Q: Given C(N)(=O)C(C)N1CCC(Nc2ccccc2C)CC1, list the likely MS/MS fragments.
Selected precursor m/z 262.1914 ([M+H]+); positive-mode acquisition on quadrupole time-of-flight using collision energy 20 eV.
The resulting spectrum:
DOMINANT, over 30%:
110.0968, 155.1187
INTERMEDIATE, 5 to 30%:
98.0969, 101.0712, 262.1919
MINOR, up to 5%:
160.1131, 217.1714
CCS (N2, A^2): 162.1
